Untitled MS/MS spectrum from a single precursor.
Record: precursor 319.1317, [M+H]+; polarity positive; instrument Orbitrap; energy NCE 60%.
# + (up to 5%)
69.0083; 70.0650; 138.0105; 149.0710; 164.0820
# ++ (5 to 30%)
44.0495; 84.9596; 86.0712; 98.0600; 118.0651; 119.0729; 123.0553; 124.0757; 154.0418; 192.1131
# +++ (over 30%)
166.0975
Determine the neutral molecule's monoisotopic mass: 318.1247
Fragment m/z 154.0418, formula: C8H9ClN+
From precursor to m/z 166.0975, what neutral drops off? C8H8ClN
Neutral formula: C16H19ClN4O
SMILES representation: Cc1[nH]c(N2CCN(c3cccc(Cl)c3)CC2)nc(=O)c1C
